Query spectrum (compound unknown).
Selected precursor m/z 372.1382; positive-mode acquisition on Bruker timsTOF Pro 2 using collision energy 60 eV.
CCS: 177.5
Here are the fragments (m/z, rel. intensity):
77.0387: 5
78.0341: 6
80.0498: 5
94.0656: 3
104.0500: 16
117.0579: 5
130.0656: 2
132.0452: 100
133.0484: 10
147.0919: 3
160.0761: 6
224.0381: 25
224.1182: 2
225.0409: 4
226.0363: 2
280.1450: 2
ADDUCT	[M+H]+
NEUTRAL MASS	371.1304
PRECURSOR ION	C19H22N3O3S+
FRAGMENTS	224.0381 C10H10NO3S+; 132.0452 C8H6NO+; 104.0500 C7H6N+
DIAGNOSTIC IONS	77.0387 = phenyl
FORMULA	C19H21N3O3S
RDBE	11
GROUPS	amide, aniline nitrogen, sulfonamide, benzene ring, pyridine, pyrrolidine
SMILES	O=C(c1ccc(N2CCCS2(=O)=O)cc1)N1CCCC1c1ccncc1
